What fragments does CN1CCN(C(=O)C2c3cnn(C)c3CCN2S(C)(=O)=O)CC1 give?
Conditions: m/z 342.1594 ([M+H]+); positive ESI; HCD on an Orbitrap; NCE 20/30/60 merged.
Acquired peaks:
strong (>30%): 136.087 [C7H10N3+] 214.065 [C8H12N3O2S+]
medium (5-30%): 99.091 [C5H11N2+] 109.076 [C6H9N2+] 134.071 [C7H8N3+] 135.079 [C7H9N3+] 342.159 [C14H24N5O3S+]
weak (<5%): 216.080 [C8H14N3O2S+]
